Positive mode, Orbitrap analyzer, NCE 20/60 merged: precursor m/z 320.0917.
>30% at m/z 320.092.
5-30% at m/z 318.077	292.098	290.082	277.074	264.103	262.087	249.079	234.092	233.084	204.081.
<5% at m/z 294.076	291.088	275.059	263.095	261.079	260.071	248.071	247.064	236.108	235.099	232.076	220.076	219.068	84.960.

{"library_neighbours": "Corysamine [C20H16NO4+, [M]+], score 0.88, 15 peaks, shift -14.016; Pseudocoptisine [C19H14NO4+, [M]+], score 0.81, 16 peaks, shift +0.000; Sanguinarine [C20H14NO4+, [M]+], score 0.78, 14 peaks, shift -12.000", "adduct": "[M]+", "formula": "C19H14NO4+", "precursor_ion": "C19H14NO4+", "fragments": "292.098 C18H14NO3+; 277.074 C17H11NO3+; 262.087 C17H12NO2+; 249.079 C16H11NO2+; 234.092 C16H12NO+", "np_class": "Alkaloids; Tyrosine alkaloids", "smiles": "c1c2c(cc3c1OCO3)-c1cc3ccc4c(c3c[n+]1CC2)OCO4", "name": "Coptisine", "reported_from": "Fumaria capreolata, Coptis japonica, Chelidonium majus, Coptis chinensis and 68 more"}
